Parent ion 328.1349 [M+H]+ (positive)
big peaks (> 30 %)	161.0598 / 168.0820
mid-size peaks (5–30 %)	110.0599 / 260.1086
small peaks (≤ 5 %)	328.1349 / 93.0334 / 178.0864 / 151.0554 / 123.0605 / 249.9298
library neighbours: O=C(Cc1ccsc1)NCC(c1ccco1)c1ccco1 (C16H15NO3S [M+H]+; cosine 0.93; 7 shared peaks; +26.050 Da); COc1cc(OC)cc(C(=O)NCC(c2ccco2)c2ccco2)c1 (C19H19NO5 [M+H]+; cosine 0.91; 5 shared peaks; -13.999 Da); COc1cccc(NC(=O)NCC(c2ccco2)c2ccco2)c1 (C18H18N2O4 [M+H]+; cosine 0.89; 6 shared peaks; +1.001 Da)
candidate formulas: C10H21N3O9 (-0.5 ppm), C19H18FNO3 (+1.7 ppm), C11H17N7O5 (-4.6 ppm); 24 CHNOPSFCl formulas within 5 ppm
formula: C19H18FNO3
precursor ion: C19H19FNO3+
smiles: c1ccc(C(CNC(=O)CCc2ccccc2F)c2ccco2)o1
instrument: Orbitrap ID-X
collision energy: NCE 15%
